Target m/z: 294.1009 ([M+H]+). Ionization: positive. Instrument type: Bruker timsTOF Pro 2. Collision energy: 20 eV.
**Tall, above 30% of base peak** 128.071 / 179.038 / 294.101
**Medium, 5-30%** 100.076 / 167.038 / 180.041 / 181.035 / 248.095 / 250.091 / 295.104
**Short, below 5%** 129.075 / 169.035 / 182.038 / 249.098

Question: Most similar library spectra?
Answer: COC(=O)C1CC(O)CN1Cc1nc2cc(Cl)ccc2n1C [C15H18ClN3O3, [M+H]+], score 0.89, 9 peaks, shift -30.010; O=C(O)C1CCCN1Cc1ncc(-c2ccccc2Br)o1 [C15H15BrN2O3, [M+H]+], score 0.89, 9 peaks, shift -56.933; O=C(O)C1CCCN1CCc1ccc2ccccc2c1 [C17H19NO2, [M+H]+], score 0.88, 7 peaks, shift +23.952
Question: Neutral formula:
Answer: C14H16ClN3O2
Question: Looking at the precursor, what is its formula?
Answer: C14H17ClN3O2+
Question: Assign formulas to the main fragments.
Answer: 248.095 C13H15ClN3+; 179.038 C9H8ClN2+; 128.071 C6H10NO2+
Question: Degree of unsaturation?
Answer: 8
Question: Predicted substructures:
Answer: carboxylic acid, tertiary amine, benzene ring, pyrrolidine, imidazole, aryl chloride
Question: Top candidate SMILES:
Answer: Cn1c(CN2CCCC2C(=O)O)nc2cc(Cl)ccc21
